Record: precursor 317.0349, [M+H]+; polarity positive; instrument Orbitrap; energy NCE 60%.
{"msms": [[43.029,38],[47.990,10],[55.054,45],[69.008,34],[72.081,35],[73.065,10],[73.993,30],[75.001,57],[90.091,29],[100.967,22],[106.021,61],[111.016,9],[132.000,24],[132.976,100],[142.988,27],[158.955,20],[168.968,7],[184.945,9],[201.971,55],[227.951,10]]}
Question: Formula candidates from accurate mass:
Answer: C8H11F3N4O2S2 (+0.2 ppm), C6H13F4N2O4PS (+2.0 ppm), C9H13FO9S (+3.8 ppm), C20H9ClO2 (-4.7 ppm); 46 CHNOPSFCl formulas within 5 ppm
Question: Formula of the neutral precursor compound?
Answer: C8H11F3N4O2S2
Question: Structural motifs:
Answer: alcohol; urea; thioether; trifluoromethyl
Question: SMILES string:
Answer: N(C(=O)NCC(C)CO)c1nnc(SC(F)(F)F)s1
